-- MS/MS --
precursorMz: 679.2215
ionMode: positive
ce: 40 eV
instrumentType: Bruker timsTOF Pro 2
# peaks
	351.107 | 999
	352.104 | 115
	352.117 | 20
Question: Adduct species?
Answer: [2M+Na]+
Question: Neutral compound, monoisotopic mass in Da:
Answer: 328.1172
Question: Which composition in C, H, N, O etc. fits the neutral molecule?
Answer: C16H16N4O4
Question: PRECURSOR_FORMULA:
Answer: C32H32N8NaO8+
Question: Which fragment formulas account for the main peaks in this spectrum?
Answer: 351.107 C16H16N4NaO4+
